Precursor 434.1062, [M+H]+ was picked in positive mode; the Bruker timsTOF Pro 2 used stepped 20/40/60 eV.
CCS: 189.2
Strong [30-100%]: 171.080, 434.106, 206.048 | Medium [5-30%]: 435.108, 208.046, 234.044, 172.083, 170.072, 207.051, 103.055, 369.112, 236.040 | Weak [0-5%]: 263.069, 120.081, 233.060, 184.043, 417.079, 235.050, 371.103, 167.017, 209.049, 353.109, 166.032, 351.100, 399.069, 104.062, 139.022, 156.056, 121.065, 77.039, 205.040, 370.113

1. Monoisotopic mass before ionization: 433.0975
2. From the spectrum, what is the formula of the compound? C19H20ClN5O3S
3. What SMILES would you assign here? Cc1cc(C)n(-c2ccc(Cl)c(C(=O)NCCc3ccc(S(N)(=O)=O)cc3)n2)n1
